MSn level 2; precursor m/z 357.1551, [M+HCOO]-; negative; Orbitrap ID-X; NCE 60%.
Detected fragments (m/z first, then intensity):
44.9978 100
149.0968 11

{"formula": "C16H24O6", "class": "Terpene glycosides", "name": "Thymol beta-D-glucopyranoside", "smiles": "Cc1ccc(C(C)C)c(OC2OC(CO)C(O)C(O)C2O)c1"}
